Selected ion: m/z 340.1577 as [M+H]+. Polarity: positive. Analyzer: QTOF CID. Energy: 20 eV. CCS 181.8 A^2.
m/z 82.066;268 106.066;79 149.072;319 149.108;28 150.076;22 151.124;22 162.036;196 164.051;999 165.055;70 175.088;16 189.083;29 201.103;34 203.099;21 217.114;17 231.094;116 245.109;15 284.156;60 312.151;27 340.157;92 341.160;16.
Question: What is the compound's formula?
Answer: C18H18FN5O
Question: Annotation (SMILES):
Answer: O=C(c1cn(-c2ccc(F)cc2)nn1)N1CCC(n2cccc2)CC1
Question: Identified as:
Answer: 1-[1-(4-fluorophenyl)-1H-1,2,3-triazole-4-carbonyl]-4-(1H-pyrrol-1-yl)piperidine
